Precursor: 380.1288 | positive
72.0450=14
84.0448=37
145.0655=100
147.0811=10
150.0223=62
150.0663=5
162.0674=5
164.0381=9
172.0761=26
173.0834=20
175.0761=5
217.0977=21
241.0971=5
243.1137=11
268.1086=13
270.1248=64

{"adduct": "[M+H]+", "formula": "C17H21N3O5S", "precursor_ion": "C17H22N3O5S+", "groups": "methoxy; sulfonamide; benzene ring; morpholine", "smiles": "COc1cccc(C2CC2c2nnc(C3CN(S(C)(=O)=O)CCO3)o2)c1", "instrument": "Bruker timsTOF Pro 2", "collision_energy": "40 eV", "ccs": "192.9"}
